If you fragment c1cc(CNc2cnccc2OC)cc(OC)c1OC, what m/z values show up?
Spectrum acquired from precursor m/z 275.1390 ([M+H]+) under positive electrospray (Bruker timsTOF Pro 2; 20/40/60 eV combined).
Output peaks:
abundant (> 30 %): 275.1400 [C15H19N2O3+],151.0758 [C9H11O2+]
less abundant (5–30 %): 107.0494 [C7H7O+],135.0446 [C8H7O2+],79.0419 [C5H5N+],124.0632 [C6H8N2O+],91.0544 [C7H7+],95.0607 [C5H7N2+]
